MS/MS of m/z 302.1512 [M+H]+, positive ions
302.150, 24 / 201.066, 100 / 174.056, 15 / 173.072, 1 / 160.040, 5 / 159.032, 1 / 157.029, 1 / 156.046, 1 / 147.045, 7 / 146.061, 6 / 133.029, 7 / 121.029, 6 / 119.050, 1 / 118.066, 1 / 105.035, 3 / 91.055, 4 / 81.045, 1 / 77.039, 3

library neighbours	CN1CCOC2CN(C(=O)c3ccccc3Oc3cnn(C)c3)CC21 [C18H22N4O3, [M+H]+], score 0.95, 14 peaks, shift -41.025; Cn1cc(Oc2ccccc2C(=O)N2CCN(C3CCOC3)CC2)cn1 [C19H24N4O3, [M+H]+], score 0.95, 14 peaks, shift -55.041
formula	C16H19N3O3
precursor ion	C16H20N3O3+
smiles	Cn1cc(Oc2ccccc2C(=O)NC2CCCOC2)cn1
instrument	Bruker timsTOF Pro 2
collision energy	stepped 20/40/60 eV
